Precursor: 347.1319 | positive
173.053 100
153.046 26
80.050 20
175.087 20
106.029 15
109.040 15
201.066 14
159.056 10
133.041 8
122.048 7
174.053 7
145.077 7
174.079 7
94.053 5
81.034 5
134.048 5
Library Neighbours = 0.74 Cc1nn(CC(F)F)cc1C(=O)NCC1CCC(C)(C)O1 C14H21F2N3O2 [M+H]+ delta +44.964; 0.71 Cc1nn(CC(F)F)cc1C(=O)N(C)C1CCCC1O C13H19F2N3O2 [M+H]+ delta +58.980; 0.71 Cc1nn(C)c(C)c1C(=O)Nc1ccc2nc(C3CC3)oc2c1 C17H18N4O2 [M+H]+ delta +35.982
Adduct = [M+H]+
Candidate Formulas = C12H19F5N4S (-1.3 ppm), C17H16F2N4O2 (+1.4 ppm), C10H13F3N10O (+5.9 ppm); 82 CHNOPSFCl formulas within 10 ppm
Formula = C17H16F2N4O2
Rdbe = 11
Groups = amide; benzene ring; pyrazole
Name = N-(2-cyclopropyl-1,3-benzoxazol-6-yl)-1-(2,2-difluoroethyl)-3-methyl-1H-pyrazole-4-carboxamide
Smiles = Cc1nn(CC(F)F)cc1C(=O)Nc1ccc2nc(C3CC3)oc2c1
Instrument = Bruker timsTOF Pro 2
Collision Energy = 60 eV
Ccs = 190.2
